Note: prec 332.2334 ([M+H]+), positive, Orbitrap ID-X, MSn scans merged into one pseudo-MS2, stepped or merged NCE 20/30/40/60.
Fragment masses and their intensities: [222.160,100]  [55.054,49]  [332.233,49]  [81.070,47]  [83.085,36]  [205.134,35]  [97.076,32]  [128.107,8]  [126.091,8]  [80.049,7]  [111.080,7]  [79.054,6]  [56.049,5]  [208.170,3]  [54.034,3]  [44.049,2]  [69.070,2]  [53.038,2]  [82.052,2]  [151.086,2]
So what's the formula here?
C19H29N3O2
Annotated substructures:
amide
Output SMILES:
o1nc(CC2CC2)nc1C1CCC(NC(=O)CC2CCCC2)CC1
